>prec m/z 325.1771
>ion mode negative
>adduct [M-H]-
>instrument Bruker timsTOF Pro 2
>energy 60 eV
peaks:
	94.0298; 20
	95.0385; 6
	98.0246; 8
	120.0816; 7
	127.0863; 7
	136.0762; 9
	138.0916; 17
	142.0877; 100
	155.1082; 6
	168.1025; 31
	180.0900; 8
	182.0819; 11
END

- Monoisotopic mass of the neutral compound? 326.1842
- What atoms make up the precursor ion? C16H25N2O5-
- Propose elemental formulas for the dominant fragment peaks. 182.0819 C9H12NO3-; 168.1025 C9H14NO2-; 142.0877 C7H12NO2-; 138.0916 C8H12NO-; 136.0762 C8H10NO-; 127.0863 C6H11N2O-; 98.0246 C4H4NO2-; 94.0298 C5H4NO-
- Which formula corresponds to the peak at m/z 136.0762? C8H10NO-
- m/z 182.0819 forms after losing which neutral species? C7H13NO2
- Formula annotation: C16H26N2O5
- Double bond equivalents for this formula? 5
- Functional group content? carboxylic acid; amide; lactam
- Write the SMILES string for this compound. CC(C)C(C(=O)O)N1CCC(NC(=O)C2(C)CCOCC2)C1=O
- Which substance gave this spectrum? 3-methyl-2-[3-(4-methyloxane-4-amido)-2-oxopyrrolidin-1-yl]butanoic acid
